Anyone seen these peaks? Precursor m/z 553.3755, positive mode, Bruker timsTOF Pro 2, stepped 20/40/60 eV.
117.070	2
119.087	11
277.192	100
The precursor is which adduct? [2M+H]+. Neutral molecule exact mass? 276.1838. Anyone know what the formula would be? C16H24N2O2. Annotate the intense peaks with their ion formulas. 277.192 C16H25N2O2+; 119.087 C9H11+. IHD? 6. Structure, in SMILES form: CCc1ccccc1CNC(=O)NC1CCC(O)CC1.
